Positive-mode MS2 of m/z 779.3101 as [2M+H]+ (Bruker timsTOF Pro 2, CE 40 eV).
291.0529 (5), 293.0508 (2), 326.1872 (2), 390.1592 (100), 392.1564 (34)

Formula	C20H24ClN3O3
Precursor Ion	C40H49Cl2N6O6+
Fragments	291.0529 C14H12ClN2O3+
Smiles	N(C(=O)CCc1c(C)noc1Cl)c1ccc(C(=O)N2CCCCCC2)cc1
